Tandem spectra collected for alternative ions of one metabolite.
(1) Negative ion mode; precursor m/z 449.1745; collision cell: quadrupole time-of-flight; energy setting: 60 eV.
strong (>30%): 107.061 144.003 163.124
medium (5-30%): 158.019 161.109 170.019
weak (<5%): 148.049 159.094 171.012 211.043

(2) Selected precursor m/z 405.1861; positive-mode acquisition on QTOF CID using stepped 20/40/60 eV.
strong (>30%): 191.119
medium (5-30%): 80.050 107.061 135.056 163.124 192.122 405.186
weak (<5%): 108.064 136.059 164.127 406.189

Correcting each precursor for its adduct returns 404.1763 from 449.1745 as [M+HCOO]-; 404.1788 from 405.1861 as [M+H]+.
- Best-fit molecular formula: C21H26ClFN4O
- Fragment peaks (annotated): from the [M+HCOO]- precursor, 170.019 C8H6ClFN-; 163.124 C10H15N2-; 158.019 C7H6ClFN-; 144.003 C6H4ClFN-; 107.061 C6H7N2-
- SMILES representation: C(C(C)C)n1ncc(C(=O)NC2CCN(c3ccc(Cl)c(F)c3)C2)c1C1CC1
